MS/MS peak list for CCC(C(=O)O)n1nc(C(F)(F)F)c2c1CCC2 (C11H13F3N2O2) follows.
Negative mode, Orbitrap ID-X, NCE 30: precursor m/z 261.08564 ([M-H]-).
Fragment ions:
m/e	Relative [%]
68.99548	100
120.04530	2
147.09251	21
157.07683	37
175.04852	3
175.08737	4
177.08301	78
189.06407	9
197.08916	79
217.02013	10
261.08487	2
